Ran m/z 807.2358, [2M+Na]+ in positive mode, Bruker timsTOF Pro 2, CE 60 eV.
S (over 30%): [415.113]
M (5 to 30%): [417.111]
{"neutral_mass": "392.1228", "formula": "C19H24N2O3S2"}
